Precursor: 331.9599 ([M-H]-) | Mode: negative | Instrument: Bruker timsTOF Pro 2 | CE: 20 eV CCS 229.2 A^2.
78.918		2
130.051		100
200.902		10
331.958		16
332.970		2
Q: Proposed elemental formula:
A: C11H12BrNO4S
Q: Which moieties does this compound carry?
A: carboxylic acid; amide; morpholine; thiophene; aryl bromide
Q: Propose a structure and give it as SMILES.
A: O=C(O)C1CN(C(=O)Cc2ccc(Br)s2)CCO1
